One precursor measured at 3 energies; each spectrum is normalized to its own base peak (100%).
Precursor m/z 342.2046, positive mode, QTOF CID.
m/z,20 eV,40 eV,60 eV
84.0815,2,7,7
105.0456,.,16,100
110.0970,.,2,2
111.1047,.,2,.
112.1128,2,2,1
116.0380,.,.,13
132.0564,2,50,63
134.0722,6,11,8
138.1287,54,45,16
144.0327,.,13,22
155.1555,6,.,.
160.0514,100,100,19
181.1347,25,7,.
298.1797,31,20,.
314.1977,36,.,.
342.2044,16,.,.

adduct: [M+H]+
formula: C17H23N7O
smiles: Nc1nnnn1-c1cccc(C(=O)NC2CC(N3CCCCC3)C2)c1
name: 3-(5-amino-1H-1,2,3,4-tetrazol-1-yl)-N-[3-(piperidin-1-yl)cyclobutyl]benzamide
